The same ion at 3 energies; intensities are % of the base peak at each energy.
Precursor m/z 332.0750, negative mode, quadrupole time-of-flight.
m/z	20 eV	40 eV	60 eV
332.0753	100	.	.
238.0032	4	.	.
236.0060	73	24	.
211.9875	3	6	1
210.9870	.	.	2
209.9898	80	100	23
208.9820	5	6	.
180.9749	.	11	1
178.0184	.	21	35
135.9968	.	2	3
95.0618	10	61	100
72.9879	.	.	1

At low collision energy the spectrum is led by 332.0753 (C15H15ClN5S-); at high energy, 95.0618 (C5H7N2-) takes over.
1. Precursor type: [M-H]-
2. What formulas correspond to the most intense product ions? 236.0060 C10H7ClN3S-, 209.9898 C8H5ClN3S-, 178.0184 C8H5ClN3-, 95.0618 C5H7N2-
3. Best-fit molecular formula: C15H16ClN5S
4. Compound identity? 3-(4-chlorophenyl)-5-{[2-(3,5-dimethyl-1H-pyrazol-1-yl)ethyl]sulfanyl}-4H-1,2,4-triazole
5. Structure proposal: Cc1cc(C)n(CCSc2nnc(-c3ccc(Cl)cc3)[nH]2)n1
